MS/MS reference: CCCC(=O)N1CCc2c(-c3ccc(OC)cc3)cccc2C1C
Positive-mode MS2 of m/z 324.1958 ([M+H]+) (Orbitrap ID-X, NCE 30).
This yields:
# Ion m/z,Intensity [%]
324.196,36
254.154,100
237.127,30
211.112,32
209.096,16
208.088,4
88.075,7
71.049,3
